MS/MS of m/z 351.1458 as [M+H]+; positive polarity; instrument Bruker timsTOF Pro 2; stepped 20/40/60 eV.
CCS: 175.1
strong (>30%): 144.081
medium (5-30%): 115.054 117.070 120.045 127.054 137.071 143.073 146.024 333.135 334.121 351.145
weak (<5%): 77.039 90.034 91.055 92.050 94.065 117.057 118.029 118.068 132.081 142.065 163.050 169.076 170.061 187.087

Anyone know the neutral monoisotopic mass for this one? 350.1379
Give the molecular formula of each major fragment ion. 146.024 C8H4NO2+, 144.081 C10H10N+, 143.073 C10H9N+
What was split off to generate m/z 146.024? C11H15N3O
Provide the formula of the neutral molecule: C19H18N4O3
Key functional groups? amide, benzene ring, indole
Suggested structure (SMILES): c1cc(C(N)=O)ccc1NC(=O)C(=O)NCCc1c[nH]c2ccccc12
